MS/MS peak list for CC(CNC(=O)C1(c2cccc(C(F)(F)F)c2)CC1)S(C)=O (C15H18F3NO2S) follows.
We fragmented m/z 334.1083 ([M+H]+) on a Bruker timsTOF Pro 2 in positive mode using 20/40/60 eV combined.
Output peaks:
strong (>30%): 165.0512 [C10H7F2+] 185.0575 [C10H8F3+] 270.1110 [C14H15F3NO+]
medium (5-30%): 115.0546 [C9H7+] 116.0623 [C9H8+] 145.0451 [C10H6F+] 164.0435 [C10H6F2+]
weak (<5%): 159.0414 [C8H6F3+] 183.0421 [C10H6F3+] 213.0533 334.1091 [C15H19F3NO2S+]
